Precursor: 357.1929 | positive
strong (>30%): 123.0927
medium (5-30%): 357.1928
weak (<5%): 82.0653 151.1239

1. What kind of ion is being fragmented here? [M+H]+
2. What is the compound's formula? C19H24N4O3
3. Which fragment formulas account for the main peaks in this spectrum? 151.1239 C9H15N2+; 123.0927 C7H11N2+
4. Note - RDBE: 10
5. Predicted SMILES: COc1ccc(-c2noc(C(C)Cc3c(C)nn(C)c3C)n2)cc1OC
6. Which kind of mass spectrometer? Bruker timsTOF Pro 2
7. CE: stepped 20/40/60 eV
8. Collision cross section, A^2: 188.4
